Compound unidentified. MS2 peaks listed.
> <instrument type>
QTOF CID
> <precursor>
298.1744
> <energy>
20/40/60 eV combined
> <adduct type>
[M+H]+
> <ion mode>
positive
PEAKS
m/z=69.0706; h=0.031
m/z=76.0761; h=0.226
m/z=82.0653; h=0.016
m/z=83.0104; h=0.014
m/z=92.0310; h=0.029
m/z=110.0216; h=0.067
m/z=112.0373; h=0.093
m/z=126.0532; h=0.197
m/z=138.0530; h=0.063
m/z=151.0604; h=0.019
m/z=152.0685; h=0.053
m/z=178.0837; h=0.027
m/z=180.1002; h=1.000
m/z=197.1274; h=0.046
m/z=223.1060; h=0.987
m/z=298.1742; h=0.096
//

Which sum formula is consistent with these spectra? C12H22F3N3O2
Propose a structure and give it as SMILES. CC(CO)NC(=O)NCC1CCN(CC(F)(F)F)CC1
